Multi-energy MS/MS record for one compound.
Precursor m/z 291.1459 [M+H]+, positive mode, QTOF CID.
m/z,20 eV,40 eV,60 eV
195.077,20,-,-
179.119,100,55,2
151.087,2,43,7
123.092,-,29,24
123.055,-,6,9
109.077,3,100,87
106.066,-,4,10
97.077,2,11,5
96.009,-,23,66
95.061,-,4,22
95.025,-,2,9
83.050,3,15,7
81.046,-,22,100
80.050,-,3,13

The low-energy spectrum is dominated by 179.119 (C10H15N2O+), the high-energy spectrum by 81.046 (C4H5N2+).
Assign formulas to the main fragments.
195.077 C9H11N2O3+, 179.119 C10H15N2O+, 151.087 C8H11N2O+, 123.092 C7H11N2+, 109.077 C6H9N2+, 106.066 C7H8N+, 97.077 C5H9N2+, 96.009 C4H2NO2+
Chemical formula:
C14H18N4O3
Structure, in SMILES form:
CCn1cc(C2OCCCC2NC(=O)c2ccon2)cn1
